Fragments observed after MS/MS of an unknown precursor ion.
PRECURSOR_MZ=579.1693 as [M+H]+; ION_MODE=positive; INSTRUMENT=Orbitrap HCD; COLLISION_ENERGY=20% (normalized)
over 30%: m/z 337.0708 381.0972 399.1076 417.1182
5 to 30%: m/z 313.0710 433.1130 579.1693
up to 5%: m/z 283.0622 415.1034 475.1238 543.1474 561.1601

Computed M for [M+H]+: 579.1693 - 1.0073 = 578.1620
Candidates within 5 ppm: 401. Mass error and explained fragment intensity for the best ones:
C16H32ClFN10O6S2 0.0 ppm, 100%
C22H24F2N10O5S +0.1 ppm, 100%
C30H28F2N4O2S2 -0.3 ppm, 100%
C28H31FO10S -0.3 ppm, 100%
C27H30O14 -2.6 ppm, 98%
Rather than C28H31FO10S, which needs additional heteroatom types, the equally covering C27H30O14 is selected (-2.6 ppm, RDBE 13).
Interpretation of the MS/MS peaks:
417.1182 C21H21O9+, loss of an anhydrohexose (C6H10O5)
399.1076 C21H19O8+, loss of a hexose (C6H12O6)
381.0972 C21H17O7+, loss of C6H14O7
337.0708 C19H13O6+, loss of C8H18O8
313.0710 C17H13O6+, loss of C10H18O8
This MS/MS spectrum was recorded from CC1OC(Oc2cc(O)c3c(=O)cc(-c4ccc(O)cc4)oc3c2C2OC(CO)C(O)C(O)C2O)C(O)C(O)C1O, which has the formula C27H30O14.
